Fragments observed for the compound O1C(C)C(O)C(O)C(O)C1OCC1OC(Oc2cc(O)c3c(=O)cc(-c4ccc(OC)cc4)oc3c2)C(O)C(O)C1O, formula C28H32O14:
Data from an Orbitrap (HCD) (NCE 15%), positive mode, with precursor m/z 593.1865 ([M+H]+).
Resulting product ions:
high (> 30 %): 285.076 / 447.128
mid (5–30 %): 593.187
